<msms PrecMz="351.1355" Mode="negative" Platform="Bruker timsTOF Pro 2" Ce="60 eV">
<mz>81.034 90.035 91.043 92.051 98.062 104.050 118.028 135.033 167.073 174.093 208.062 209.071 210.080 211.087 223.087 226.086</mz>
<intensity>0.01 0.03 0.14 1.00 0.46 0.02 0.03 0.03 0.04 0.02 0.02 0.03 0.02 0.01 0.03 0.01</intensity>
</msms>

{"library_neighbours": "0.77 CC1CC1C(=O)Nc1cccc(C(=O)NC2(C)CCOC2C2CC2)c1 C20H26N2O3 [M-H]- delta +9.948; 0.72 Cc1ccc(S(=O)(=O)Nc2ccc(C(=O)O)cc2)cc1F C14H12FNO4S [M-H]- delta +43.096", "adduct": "[M-H]-", "neutral_mass": "352.1423", "candidate_formulas": "C20H20N2O4 (+1.3 ppm), C13H17F5N6 (-2.0 ppm), C9H21F4N6O2P (+8.0 ppm), C17H21F5O2 (-9.6 ppm); 74 CHNOPSFCl formulas within 10 ppm", "formula": "C20H20N2O4", "name": "methyl 3-[3-(2-methylcyclopropaneamido)benzamido]benzoate", "smiles": "COC(=O)c1cccc(NC(=O)c2cccc(NC(=O)C3CC3C)c2)c1"}
